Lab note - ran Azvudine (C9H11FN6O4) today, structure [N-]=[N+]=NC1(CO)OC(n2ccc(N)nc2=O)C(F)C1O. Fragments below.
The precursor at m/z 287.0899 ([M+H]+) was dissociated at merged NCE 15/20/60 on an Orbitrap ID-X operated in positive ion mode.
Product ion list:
mz,intensity
69.044,74
94.040,36
95.024,201
112.050,999
287.090,40
